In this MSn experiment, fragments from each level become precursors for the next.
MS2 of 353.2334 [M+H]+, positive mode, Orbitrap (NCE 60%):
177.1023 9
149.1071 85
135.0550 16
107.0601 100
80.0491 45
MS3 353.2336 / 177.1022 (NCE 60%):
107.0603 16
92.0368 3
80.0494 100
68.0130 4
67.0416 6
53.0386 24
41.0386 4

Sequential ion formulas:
C21H29N4O+, minus C11H16N2 gives C10H13N2O+
Formula:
C21H28N4O
Propose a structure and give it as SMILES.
C1CC1c1c(C(=O)NCC2CCN(c3ccccc3)C2)cnn1CCC
